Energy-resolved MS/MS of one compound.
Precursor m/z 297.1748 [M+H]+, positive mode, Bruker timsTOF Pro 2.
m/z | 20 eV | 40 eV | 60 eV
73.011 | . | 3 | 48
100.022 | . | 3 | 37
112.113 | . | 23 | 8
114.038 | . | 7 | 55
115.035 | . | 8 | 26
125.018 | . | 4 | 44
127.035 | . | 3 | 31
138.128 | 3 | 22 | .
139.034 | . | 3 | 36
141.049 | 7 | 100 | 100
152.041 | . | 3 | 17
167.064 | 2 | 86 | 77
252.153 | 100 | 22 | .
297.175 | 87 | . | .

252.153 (C13H22N3S+) dominates at low energy and 141.049 (C6H9N2S+) at high energy.
Question: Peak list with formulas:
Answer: 252.153 C13H22N3S+; 167.064 C8H11N2S+; 152.041 C7H8N2S+; 141.049 C6H9N2S+; 139.034 C6H7N2S+; 138.128 C9H16N+; 127.035 C5H7N2S+; 125.018 C5H5N2S+
Question: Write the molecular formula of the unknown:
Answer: C14H24N4OS
Question: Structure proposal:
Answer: CCCCC(C(N)=O)N1CCN(c2nc(C)cs2)CC1
Question: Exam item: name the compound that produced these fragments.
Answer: 2-[4-(4-methyl-1,3-thiazol-2-yl)piperazin-1-yl]hexanamide
